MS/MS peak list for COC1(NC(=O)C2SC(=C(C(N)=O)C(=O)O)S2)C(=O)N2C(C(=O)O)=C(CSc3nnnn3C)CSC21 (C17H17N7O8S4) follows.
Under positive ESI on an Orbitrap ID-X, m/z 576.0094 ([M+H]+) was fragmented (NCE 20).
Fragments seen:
S (over 30%): 215.0484 [C8H11N2O3S+] | M (5 to 30%): 157.0187 / 171.0583 / 189.9624 [C5H4NO3S2+] / 197.0376 [C8H9N2O2S+] / 198.0216 / 217.9576 [C6H4NO4S2+] / 388.0098 | W (up to 5%): 209.0377 [C9H9N2O2S+] / 287.0158 / 370.9827 / 432.0010
